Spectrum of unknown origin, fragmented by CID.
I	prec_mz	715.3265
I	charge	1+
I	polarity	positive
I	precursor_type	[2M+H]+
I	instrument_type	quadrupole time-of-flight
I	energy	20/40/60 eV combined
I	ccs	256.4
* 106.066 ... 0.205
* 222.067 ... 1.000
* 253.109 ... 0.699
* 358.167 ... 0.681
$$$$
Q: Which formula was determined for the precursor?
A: C42H39N10O2+
Q: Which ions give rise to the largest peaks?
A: 358.167 C21H20N5O+; 253.109 C14H13N4O+; 222.067 C13H8N3O+; 106.066 C7H8N+
Q: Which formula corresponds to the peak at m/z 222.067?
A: C13H8N3O+
Q: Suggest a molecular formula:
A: C21H19N5O
Q: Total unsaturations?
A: 15
Q: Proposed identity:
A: N-methyl-7-phenyl-N-[2-(pyridin-4-yl)ethyl]pyrazolo[1,5-a]pyrimidine-3-carboxamide
Q: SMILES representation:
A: CN(CCc1ccncc1)C(=O)c1cnn2c(-c3ccccc3)ccnc12
